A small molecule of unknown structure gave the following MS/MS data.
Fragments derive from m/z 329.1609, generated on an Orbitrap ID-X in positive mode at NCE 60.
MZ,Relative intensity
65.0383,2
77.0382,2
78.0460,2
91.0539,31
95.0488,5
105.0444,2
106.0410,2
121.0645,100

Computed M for [M+H]+: 329.1609 - 1.0073 = 328.1536
Elemental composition C17H20N4O3 (+0.3 ppm, RDBE 10), picked from 24 formulas within 5 ppm.
So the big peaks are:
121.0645 C8H9O+, loss of C9H12N4O2
95.0488 C6H7O+, loss of C11H14N4O2
91.0539 C7H7+, loss of C10H14N4O3; benzyl/tropylium
Candidate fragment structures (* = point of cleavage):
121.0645 *Cc1cccc(OC)c1
95.0488 *Oc1cccc(*)c1
91.0539 *Cc1cccc(*)c1
ID: COc1cccc(CNC(=O)c2cc(N3CCOCC3)ncn2)c1  FORMULA: C17H20N4O3
